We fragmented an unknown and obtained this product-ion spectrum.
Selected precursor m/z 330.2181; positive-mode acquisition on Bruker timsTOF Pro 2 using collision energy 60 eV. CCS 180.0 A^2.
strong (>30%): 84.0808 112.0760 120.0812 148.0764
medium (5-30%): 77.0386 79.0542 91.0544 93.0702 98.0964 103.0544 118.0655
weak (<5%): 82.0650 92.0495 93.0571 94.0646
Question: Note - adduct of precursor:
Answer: [M+H]+
Question: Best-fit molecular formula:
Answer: C19H27N3O2
Question: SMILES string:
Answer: CN1C(=O)CCCC1C(=O)N(CCN1CCCC1)c1ccccc1
